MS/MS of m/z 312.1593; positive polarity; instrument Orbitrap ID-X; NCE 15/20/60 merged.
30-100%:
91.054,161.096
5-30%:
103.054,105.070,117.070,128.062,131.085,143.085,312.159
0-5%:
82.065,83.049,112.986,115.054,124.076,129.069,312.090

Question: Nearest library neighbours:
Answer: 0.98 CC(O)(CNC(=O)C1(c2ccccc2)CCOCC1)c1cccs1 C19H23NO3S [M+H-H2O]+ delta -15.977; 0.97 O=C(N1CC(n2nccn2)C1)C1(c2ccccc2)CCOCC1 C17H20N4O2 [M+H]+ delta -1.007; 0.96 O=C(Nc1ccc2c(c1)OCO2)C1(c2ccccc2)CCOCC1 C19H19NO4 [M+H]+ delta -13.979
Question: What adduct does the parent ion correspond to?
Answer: [M+H-H2O]+
Question: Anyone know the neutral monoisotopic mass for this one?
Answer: 329.1627
Question: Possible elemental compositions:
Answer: C19H23NO4 (-0.4 ppm), C10H25FN5O4P (-0.7 ppm), C14H24ClN5O2 (+2.2 ppm), C16H24FNO5 (-3.8 ppm), C20H19N5 (-4.4 ppm); 20 CHNOPSFCl formulas within 5 ppm
Question: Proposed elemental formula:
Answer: C19H23NO4
Question: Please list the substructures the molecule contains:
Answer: amide; alcohol; benzene ring; furan
Question: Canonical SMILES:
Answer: Cc1ccc(C(O)CNC(=O)C2(c3ccccc3)CCOCC2)o1
